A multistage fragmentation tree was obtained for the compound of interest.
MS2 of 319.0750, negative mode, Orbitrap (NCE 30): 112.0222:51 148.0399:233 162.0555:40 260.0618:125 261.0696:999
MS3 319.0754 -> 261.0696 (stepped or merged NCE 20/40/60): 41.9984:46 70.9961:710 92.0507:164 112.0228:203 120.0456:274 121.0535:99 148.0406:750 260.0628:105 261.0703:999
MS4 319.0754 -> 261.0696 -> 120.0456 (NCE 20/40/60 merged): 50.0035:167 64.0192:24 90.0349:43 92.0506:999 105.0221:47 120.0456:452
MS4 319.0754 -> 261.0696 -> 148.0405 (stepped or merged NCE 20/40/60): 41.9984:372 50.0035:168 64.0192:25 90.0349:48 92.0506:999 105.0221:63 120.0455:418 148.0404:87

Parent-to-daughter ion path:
C15H15N2O4S- -(C2H2O2)-> C13H13N2O2S- -(C6H7NOS)-> C7H6NO-
C15H15N2O4S- -(C2H2O2)-> C13H13N2O2S- -(C5H7NS)-> C8H6NO2-
Which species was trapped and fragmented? [M-H]-. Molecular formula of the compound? C15H16N2O4S. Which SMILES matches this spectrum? O=C(Nc1ccc(OCC(=O)O)cc1C)c1sc(C)nc1C.
